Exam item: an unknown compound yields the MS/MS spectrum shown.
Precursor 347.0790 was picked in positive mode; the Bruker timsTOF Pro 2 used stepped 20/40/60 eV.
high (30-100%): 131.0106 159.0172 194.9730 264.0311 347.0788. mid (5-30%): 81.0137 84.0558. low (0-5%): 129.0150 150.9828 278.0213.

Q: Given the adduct [M+H]+, what is the neutral mass? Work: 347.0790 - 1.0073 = 346.0717 Da.
Elemental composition C13H13F3N4O2S (+1.7 ppm, RDBE 8), picked from 116 formulas within 10 ppm.
Key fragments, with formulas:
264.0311 C10H9F3NO2S+, loss of C3H5N3
194.9730 C6H2F3O2S+, loss of C7H12N4
150.9828 C5H2F3S+, loss of C8H12N4O2
131.0106 C6H2F3+, loss of C7H12N4O2S
84.0558 C3H6N3+, loss of C10H8F3NO2S
Fragmentation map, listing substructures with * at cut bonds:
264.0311 *C1CCCN1S(=O)(=O)c1cc(F)c(F)c(F)c1
194.9730 *S(=O)(=O)c1cc(F)c(F)c(F)c1
131.0106 *c1cc(F)c(F)c(F)c1
84.0558 *c1nncn1C
The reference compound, Cn1cnnc1C1CCCN1S(=O)(=O)c1cc(F)c(F)c(F)c1, has the formula C13H13F3N4O2S.
